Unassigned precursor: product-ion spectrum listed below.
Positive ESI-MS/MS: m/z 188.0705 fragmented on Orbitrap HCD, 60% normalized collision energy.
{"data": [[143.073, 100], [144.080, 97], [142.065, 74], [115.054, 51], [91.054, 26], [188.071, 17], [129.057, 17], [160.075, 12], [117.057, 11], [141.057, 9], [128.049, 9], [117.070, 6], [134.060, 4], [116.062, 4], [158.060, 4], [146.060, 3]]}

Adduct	[M+H]+
Formula	C11H9NO2
Smiles	c1cc(C(=O)O)c2cccnc2c1C
